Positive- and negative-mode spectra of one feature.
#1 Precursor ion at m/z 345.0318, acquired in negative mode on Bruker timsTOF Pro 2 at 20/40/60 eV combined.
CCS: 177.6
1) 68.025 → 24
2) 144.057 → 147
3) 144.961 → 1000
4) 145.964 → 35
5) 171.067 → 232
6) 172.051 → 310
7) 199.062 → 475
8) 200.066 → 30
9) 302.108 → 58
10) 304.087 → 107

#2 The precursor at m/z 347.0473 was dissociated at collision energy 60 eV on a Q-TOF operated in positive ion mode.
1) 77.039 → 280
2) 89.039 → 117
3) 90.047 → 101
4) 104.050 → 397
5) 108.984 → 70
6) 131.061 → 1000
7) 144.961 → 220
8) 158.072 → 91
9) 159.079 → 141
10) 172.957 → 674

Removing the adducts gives 346.0391 from 345.0318 as [M-H]-; 346.0400 from 347.0473 as [M+H]+.
{"formula": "C16H12Cl2N4O", "fragments": "from the [M+H]+ precursor, 172.957 C7H3Cl2O+; 144.961 C6H3Cl2+; 104.050 C7H6N+; 89.039 C7H5+; 77.039 C6H5+", "smiles": "O=C(NCc1cccc(-n2cncn2)c1)c1c(Cl)cccc1Cl"}
